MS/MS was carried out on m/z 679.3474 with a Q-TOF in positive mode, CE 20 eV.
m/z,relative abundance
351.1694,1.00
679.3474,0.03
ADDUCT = [2M+Na]+
FORMULA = C19H24N2O3
PRECURSOR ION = C38H48N4NaO6+
